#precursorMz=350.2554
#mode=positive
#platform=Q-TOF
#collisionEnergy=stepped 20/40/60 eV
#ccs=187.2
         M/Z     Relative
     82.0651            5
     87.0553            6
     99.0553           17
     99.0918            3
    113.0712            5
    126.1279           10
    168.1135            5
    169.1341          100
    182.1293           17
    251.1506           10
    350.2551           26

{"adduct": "[M+H]+", "formula": "C18H31N5O2", "groups": "tertiary amine, urea, piperidine, piperazine", "smiles": "Cc1cc(CN2CCN(C(=O)NCCN3CCCC(C)C3)CC2)no1", "name": "4-[(5-methyl-1,2-oxazol-3-yl)methyl]-N-[2-(3-methylpiperidin-1-yl)ethyl]piperazine-1-carboxamide"}
